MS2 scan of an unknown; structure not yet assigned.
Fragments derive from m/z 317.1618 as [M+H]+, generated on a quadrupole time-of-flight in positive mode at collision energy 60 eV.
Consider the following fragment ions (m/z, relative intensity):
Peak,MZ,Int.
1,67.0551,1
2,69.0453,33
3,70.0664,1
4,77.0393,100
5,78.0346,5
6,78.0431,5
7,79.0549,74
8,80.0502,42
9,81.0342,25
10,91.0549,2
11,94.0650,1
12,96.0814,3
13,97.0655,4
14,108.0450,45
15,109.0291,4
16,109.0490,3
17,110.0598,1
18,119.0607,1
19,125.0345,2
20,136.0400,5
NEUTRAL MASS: 316.1535
PRECURSOR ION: C16H21N4O3+
FRAGMENTS: 136.0400 C7H6NO2+; 108.0450 C6H6NO+; 81.0342 C5H5O+; 80.0502 C5H6N+; 79.0549 C6H7+; 78.0346 C5H4N+; 77.0393 C6H5+; 69.0453 C3H5N2+
FORMULA: C16H20N4O3
RDBE: 9
GROUPS: amide, alcohol, pyrazole
SMILES: O=C(NC1CC(Cn2cccn2)CC1O)c1ocnc1C1CC1
